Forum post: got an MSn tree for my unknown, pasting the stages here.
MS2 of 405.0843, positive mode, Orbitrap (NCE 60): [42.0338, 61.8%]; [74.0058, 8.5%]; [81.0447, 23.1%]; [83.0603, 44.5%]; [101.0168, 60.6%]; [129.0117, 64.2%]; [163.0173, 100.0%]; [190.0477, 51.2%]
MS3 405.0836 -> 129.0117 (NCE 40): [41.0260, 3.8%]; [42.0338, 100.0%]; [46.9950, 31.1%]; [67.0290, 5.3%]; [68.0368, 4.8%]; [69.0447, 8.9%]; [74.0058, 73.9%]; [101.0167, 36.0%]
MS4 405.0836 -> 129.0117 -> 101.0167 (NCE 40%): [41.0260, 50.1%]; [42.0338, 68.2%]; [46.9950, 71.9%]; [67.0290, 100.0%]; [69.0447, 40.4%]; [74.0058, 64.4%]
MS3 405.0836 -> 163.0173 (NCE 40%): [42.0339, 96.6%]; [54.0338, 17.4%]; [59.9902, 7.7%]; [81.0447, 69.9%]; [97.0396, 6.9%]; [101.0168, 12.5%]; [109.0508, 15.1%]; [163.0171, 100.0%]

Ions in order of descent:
C15H16F3N4O4S+ -(C11H11F3N2O3)-> C4H5N2OS+ -(CO)-> C3H5N2S+
C15H16F3N4O4S+ -(C11H9F3N2O)-> C4H7N2O3S+
- Which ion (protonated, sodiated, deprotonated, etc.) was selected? [M+H]+
- Formula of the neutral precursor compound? C15H15F3N4O4S
- Structure, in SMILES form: Cn1cnc(S(=O)(=O)NC2CCN(c3cccc(OC(F)(F)F)c3)C2=O)c1
